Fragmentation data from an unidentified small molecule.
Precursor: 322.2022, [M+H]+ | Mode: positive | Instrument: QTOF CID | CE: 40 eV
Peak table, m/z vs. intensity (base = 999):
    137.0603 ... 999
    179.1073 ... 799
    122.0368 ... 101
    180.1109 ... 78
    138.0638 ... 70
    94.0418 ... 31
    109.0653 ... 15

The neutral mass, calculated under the [M+H]+ assumption, is 322.2022 - 1.0073 = 321.1949 Da.
With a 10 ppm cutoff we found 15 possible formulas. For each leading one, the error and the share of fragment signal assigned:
C18H27NO4 +2.8 ppm, 93%
C16H24FN5O -4.9 ppm, 93%
C12H28N5O3P +6.1 ppm, 14%
C11H24FN7O3 +7.7 ppm, 14%
Tied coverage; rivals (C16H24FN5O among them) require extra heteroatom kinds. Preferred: C18H27NO4, +2.8 ppm, RDBE 6.
Observed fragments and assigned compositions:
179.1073 C11H15O2+, loss of C7H13NO2
137.0603 C8H9O2+, loss of C10H19NO2
122.0368 C7H6O2+, loss of C11H22NO2
94.0418 C6H6O+, loss of C12H22NO3
Substructures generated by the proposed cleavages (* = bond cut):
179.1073 *Cc1ccc(OC)c(OCCC)c1
122.0368 *Oc1cc(*)ccc1OC
Verdict: N1(Cc2ccc(OC)c(OCCC)c2)CCOC2(CCOC2)C1 (formula C18H27NO4).
